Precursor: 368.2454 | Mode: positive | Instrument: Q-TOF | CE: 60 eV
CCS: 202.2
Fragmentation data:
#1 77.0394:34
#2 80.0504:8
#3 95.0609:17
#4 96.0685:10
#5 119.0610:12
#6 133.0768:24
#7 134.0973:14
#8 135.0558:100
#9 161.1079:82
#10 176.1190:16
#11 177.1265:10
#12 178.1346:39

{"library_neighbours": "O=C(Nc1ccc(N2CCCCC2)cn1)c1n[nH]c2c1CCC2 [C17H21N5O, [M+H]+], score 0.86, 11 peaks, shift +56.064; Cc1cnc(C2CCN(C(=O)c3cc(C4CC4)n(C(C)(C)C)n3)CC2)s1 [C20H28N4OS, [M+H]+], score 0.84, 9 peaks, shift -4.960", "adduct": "[M+H]+", "neutral_mass": "367.2372", "formula": "C21H29N5O", "fragments": "178.1346 C10H16N3+, 161.1079 C10H13N2+, 135.0558 C7H7N2O+", "smiles": "CC(C)(C)n1nc(C(=O)Nc2ccc(N3CCCCC3)cn2)cc1C1CC1"}
